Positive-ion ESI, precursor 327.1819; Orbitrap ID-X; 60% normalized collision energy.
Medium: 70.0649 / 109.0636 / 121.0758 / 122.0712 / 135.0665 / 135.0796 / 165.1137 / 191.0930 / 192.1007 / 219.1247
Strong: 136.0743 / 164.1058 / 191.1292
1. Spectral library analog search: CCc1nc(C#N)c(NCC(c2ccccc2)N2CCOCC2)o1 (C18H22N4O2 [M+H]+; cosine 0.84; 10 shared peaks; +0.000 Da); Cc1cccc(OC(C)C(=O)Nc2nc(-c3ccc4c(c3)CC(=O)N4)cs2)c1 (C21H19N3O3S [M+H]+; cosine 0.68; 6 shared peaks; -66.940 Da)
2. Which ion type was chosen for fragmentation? [M+H]+
3. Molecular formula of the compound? C18H22N4O2
4. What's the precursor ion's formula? C18H23N4O2+
5. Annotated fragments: 191.1292 C10H15N4+, 191.0930 C9H11N4O+, 165.1137 C8H13N4+, 164.1058 C8H12N4+, 136.0743 C6H8N4+
6. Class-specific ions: 70.0649 = pyrrolinium (proline/pyrrolidine immonium)
7. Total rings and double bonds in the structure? 10
8. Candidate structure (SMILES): Cc1cccc(OC(C)C(=O)Nc2cc(N3CCCC3)ncn2)c1
